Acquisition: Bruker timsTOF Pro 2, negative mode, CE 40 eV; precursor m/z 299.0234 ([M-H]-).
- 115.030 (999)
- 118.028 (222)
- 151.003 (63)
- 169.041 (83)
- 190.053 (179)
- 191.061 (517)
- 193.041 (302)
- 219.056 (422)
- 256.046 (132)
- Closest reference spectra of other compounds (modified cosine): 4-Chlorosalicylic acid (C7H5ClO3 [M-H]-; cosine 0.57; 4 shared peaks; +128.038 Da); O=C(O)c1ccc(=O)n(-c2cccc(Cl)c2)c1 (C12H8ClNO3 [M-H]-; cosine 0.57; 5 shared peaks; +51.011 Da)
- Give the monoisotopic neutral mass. 300.0302
- Candidate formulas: C12H12O7S (+1.0 ppm), C16H4F4N2 (-1.3 ppm), C15H9ClN2O3 (+1.7 ppm), C11H10F2N4S2 (-2.7 ppm), C7H14FN4O2PS2 (+9.0 ppm); 72 CHNOPSFCl formulas within 10 ppm
- Determine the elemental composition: C15H9ClN2O3
- Molecular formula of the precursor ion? C15H8ClN2O3-
- Product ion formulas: 219.056 C14H7N2O-; 191.061 C13H7N2-; 115.030 C7H3N2-
- Output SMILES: O=C(O)c1ccccc1-c1nc(-c2ccccc2Cl)no1
- Identify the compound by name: 2-[3-(2-chlorophenyl)-1,2,4-oxadiazol-5-yl]benzoic acid
